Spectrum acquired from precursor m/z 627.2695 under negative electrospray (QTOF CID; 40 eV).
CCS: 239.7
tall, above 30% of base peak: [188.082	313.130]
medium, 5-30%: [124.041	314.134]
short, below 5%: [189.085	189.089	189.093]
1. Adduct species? [2M-H]-
2. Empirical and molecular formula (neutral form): C16H18N4O3
3. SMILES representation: c1coc(CC(=O)NCc2c(C)nc3c(c2C)c(=O)[nH]n3C)c1
